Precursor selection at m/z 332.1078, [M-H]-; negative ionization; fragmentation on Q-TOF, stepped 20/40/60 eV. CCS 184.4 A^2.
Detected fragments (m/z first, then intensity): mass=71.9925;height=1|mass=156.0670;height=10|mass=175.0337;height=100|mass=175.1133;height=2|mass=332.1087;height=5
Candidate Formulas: C16H19N3O3S (+1.1 ppm), C9H25ClN5O2PS (-1.3 ppm), C10H25Cl2N5OS (-1.8 ppm), C10H20N7O2PS (+4.2 ppm), C9H20FN3O9 (-9.8 ppm); 65 CHNOPSFCl formulas within 10 ppm
Formula: C16H19N3O3S
Fragments: 175.0337 C9H7N2S-, 156.0670 C7H10NO3-
Name: 1-[(4-hydroxyoxan-4-yl)methyl]-3-(5-phenyl-1,3-thiazol-2-yl)urea
Smiles: O=C(NCC1(O)CCOCC1)Nc1ncc(-c2ccccc2)s1
